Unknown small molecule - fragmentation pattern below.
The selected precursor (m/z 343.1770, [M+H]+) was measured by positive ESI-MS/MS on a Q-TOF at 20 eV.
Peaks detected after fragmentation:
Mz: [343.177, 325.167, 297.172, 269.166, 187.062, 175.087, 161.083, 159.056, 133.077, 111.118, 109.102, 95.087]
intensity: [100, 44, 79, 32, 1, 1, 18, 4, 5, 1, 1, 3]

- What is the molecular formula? C18H22N4O3
- Suggested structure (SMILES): O=C(CC1(C(=O)O)CCCCCC1)Nc1cccc(-n2ccnn2)c1
